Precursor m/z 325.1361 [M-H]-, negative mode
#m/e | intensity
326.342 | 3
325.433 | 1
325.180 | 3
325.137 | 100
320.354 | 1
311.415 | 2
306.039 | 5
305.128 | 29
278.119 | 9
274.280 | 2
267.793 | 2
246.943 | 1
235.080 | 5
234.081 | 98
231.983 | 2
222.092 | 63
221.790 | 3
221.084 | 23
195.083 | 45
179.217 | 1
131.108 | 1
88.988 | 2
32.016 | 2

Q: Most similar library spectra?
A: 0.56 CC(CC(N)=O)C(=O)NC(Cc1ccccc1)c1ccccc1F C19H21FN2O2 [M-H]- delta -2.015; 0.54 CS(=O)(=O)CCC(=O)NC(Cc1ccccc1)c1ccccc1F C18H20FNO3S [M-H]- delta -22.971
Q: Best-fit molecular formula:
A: C19H19FN2O2
Q: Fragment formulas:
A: 305.128 C19H17N2O2-, 278.119 C18H16NO2-, 235.080 C16H10FN-, 234.081 C12H11FN2O2-, 222.092 C15H12NO-, 221.084 C15H11NO-
Q: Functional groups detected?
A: amide; lactam; benzene ring; aryl fluoride
Q: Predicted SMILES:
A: O=C1CCC(C(=O)NC(Cc2ccccc2)c2ccccc2F)N1
Q: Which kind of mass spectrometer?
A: Bruker timsTOF Pro 2
Q: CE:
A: 20 eV
